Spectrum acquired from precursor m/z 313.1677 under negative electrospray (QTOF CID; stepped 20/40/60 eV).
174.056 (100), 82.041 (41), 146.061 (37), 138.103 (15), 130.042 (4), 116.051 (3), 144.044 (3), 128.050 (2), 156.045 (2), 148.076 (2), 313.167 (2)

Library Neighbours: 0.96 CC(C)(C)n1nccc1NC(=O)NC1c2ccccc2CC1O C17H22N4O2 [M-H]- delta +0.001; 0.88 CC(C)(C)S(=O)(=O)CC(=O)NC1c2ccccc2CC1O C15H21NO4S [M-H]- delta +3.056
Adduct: [M-H]-
Formula: C17H22N4O2
Groups: alcohol, urea, benzene ring, pyrazole
Smiles: CCCCn1nccc1NC(=O)NC1c2ccccc2CC1O
